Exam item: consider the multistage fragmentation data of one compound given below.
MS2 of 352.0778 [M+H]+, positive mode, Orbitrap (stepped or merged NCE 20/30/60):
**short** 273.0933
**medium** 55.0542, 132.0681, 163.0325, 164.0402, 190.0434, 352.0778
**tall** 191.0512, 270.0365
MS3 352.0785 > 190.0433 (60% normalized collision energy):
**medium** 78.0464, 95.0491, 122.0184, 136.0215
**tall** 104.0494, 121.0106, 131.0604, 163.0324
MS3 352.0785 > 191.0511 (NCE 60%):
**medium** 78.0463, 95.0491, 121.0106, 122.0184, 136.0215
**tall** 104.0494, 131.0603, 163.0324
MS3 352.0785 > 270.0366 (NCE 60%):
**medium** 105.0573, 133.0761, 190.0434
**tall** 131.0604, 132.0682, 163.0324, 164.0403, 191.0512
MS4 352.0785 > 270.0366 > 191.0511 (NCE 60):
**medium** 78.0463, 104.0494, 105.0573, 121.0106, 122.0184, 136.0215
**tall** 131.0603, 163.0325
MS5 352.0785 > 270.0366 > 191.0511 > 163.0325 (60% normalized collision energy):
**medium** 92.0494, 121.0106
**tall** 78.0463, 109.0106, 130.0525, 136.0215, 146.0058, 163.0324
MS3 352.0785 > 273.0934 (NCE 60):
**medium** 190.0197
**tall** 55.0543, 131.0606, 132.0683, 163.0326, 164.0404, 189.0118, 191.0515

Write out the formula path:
C15H18N3O3S2+ -(C6H10O3S)-> C9H8N3S+
C15H18N3O3S2+ -(C6H9O3S)-> C9H9N3S+
C15H18N3O3S2+ -(C5H6O)-> C10H12N3O2S2+ -(CH3O2S)-> C9H9N3S+ -(CH2N)-> C8H7N2S+
C15H18N3O3S2+ -(CH3O2S)-> C14H15N3OS+
1. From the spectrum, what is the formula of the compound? C15H17N3O3S2
2. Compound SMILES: s1cc(-c2ccc(NS(C)(=O)=O)cc2)nc1NC(=O)CCC=C
3. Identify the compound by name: N-[4-(4-methanesulfonamidophenyl)-1,3-thiazol-2-yl]pent-4-enamide
